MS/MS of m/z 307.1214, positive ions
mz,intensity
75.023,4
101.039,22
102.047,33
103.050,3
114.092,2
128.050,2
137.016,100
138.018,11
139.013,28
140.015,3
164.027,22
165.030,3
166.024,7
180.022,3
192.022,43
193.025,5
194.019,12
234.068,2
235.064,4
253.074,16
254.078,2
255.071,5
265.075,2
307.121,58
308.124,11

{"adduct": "[M+H]+", "neutral_mass": "306.1135", "candidate_formulas": "C16H19ClN2O2 (+2.0 ppm), C10H14N10S (+5.8 ppm), C19H15FN2O (-8.9 ppm); 44 CHNOPSFCl formulas within 10 ppm", "formula": "C16H19ClN2O2", "fragments": "253.074 C12H14ClN2O2+, 235.064 C12H12ClN2O+, 192.022 C10H7ClNO+, 164.027 C9H7ClN+, 75.023 C6H3+", "smiles": "OCCN(Cc1coc(-c2cccc(Cl)c2)n1)CC1CC1", "instrument": "Bruker timsTOF Pro 2", "collision_energy": "stepped 20/40/60 eV", "ccs": "173.8"}
